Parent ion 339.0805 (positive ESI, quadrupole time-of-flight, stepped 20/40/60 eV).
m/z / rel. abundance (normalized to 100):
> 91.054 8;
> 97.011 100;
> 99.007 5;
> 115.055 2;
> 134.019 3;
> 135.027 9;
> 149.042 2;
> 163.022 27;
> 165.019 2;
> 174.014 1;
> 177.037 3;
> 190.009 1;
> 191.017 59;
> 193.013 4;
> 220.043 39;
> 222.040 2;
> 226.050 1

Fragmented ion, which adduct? [M+H]+
Precursor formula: C18H15N2O3S+
So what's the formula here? C18H14N2O3S
Structure, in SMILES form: N#Cc1cccc(OCc2ccoc2C(=O)NCc2ccsc2)c1
